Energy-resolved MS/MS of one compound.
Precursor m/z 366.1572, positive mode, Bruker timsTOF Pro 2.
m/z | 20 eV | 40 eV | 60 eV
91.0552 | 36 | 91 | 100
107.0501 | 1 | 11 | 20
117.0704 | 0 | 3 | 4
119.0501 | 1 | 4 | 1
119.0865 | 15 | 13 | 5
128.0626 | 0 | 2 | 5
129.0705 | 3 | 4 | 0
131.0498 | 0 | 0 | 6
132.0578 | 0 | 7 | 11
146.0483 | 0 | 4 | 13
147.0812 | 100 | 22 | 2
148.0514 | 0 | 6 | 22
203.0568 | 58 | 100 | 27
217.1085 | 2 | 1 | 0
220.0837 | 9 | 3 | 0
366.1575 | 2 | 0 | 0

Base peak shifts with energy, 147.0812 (C10H11O+) first, then 91.0552 (C7H7+) at the top of the ramp.
1. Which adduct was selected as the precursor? [M+H]+
2. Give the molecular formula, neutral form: C19H19N5O3
3. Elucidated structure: C=CCOc1ccccc1CNC(=O)c1cnn(-c2ccc(=O)[nH]n2)c1C
